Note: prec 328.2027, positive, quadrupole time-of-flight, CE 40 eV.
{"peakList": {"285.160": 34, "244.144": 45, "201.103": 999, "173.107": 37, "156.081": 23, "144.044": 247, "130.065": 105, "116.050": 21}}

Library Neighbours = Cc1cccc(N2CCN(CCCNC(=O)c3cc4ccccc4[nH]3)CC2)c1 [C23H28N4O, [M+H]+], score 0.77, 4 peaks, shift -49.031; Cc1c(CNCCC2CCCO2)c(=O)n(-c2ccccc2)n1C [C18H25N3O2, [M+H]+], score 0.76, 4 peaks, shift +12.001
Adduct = [M+H]+
Formula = C19H25N3O2
Precursor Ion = C19H26N3O2+
Smiles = NCCCn1ccc2cc(C(=O)N3CCOCC34CCC4)ccc21
